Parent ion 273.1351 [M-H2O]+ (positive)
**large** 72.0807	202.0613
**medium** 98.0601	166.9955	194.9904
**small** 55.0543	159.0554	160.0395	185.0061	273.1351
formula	C16H21NO4
instrument	Orbitrap ID-X
collision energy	NCE 30%
